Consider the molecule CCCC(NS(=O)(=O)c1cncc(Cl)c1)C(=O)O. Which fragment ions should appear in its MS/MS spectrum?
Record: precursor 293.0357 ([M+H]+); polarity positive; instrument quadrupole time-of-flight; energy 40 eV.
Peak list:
[247.0310,14] <C9H12ClN2O2S+>|[192.9844,13] <C5H6ClN2O2S+>|[177.9731,17] <C5H5ClNO2S+>|[130.0059,8]|[113.0033,100]|[111.9955,13] <C5H3ClN+>|[102.0110,2]|[78.0350,5] <C5H4N+>
